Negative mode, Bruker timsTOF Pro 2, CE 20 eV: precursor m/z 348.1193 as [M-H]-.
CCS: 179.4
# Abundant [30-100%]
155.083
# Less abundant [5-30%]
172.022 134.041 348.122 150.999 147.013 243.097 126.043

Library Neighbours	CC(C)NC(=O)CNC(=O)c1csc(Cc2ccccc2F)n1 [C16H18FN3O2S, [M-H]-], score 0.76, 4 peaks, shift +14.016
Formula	C17H20FN3O2S
Rdbe	9
Smiles	CCNC(=O)CN(CC)C(=O)c1csc(Cc2ccccc2F)n1
Name	N-ethyl-2-(N-ethyl-1-{2-[(2-fluorophenyl)methyl]-1,3-thiazol-4-yl}formamido)acetamide
